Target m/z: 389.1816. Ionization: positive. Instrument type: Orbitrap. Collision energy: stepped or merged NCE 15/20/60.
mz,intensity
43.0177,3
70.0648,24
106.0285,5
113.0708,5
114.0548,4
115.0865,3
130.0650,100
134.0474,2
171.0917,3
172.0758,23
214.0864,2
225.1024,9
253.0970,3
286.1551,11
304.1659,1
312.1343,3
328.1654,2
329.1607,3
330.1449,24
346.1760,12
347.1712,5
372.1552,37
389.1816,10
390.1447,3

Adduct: [M+H]+
Formula: C19H24N4O5
Smiles: CC(=O)c1cn(CCC(=O)NC(CCCNC(N)=O)C(=O)O)c2ccccc12
